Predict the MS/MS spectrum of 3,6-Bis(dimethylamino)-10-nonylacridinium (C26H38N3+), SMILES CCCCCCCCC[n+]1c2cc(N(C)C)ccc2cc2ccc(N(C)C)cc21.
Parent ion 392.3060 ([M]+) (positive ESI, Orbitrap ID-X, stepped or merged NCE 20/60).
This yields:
222.1157	8	C15H14N2+
223.1236	16	C15H15N2+
250.1346	47	C16H16N3+
251.1425	15	C16H17N3+
264.1503	10	C17H18N3+
265.1581	52	C17H19N3+
266.1660	100	C17H20N3+
392.3067	84	C26H38N3+
